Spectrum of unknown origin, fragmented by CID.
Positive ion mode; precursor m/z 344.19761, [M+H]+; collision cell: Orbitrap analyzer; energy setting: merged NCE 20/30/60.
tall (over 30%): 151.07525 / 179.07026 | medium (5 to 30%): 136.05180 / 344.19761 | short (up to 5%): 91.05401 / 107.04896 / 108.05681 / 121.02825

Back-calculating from [M+H]+, 344.19761 - 1.0073 yields a neutral mass of 343.1903 Da.
20 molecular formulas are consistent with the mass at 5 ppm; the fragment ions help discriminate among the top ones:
C16H26FN3O4 -1.2 ppm, 100%
C19H25N3O3 +2.2 ppm, 100%
C17H30NO4P -2.7 ppm, 100%
Equal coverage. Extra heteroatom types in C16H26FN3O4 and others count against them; C19H25N3O3 stands (+2.2 ppm, RDBE 9).
Product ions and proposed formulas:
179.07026 C10H11O3+, loss of C9H15N3
151.07525 C9H11O2+, loss of C10H15N3O
136.05180 C8H8O2+, loss of C11H18N3O
108.05681 C7H8O+, loss of C12H18N3O2
Our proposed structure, COc1cc(C)c(C(=O)N2CCCC2c2c(C)n[nH]c2C)cc1OC, matches the formula C19H25N3O3.
A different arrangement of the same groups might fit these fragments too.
